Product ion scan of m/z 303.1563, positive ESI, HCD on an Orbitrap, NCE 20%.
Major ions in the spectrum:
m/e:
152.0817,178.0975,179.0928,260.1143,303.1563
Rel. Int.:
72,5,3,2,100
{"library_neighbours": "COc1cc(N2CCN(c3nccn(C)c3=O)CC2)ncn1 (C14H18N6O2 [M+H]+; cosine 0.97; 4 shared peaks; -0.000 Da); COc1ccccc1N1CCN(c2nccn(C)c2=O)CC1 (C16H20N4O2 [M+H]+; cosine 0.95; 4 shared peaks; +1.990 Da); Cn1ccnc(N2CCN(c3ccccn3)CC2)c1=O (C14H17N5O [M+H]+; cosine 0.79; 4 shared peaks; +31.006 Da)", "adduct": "[M+H]+", "candidate_formulas": "C14H18N6O2 (-0.3 ppm), C11H22ClF3N4 (+1.7 ppm), C9H21F3N6S (-3.4 ppm), C13H22F4O3 (-4.9 ppm); 15 CHNOPSFCl formulas within 5 ppm", "formula": "C14H18N6O2", "fragments": "179.0928 C8H11N4O+; 178.0975 C9H12N3O+; 152.0817 C7H10N3O+", "groups": "methoxy; piperazine; pyrimidine", "smiles": "COc1ccnc(N2CCN(c3nccn(C)c3=O)CC2)n1"}
